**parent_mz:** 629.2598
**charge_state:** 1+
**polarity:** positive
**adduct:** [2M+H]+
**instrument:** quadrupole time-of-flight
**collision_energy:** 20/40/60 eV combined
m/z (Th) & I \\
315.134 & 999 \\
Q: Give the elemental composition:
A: C17H18N2O4
Q: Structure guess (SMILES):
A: CC1(C(=O)O)CCN(C(=O)Cn2ccc(=O)c3ccccc32)C1
